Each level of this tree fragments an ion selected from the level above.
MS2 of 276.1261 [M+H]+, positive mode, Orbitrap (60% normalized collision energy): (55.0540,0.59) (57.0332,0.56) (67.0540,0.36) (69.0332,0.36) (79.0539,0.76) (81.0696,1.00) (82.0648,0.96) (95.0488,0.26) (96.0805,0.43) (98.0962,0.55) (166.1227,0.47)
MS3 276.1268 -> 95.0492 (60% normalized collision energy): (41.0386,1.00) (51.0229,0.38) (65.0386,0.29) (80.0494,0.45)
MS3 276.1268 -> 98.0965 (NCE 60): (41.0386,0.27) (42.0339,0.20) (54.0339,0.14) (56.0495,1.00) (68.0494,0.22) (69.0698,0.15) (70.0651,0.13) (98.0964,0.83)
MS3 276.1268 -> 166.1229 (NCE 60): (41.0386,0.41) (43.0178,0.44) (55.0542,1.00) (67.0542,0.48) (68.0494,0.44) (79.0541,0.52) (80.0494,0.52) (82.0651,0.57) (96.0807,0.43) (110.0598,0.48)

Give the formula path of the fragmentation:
C12H22NO4S+ -(C6H15NO3S)-> C6H7O+
C12H22NO4S+ -(C6H10O4S)-> C6H12N+
C12H22NO4S+ -(C2H6O3S)-> C10H16NO+
1. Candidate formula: C12H21NO4S
2. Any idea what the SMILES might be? CC1(C(=O)N2CCC(CS(C)(=O)=O)CC2)COC1
